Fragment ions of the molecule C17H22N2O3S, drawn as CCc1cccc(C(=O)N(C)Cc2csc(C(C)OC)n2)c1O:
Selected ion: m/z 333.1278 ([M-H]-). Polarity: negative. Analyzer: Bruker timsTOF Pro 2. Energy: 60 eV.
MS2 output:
big peaks: [106.043,121.066,138.026,178.087]
mid-size peaks: [81.047,85.012,100.022,107.062,120.058,124.021,137.018,153.048,163.065]
small peaks: [70.996,91.031,98.007,142.035,149.074,152.042,187.080]
CCS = 186.3
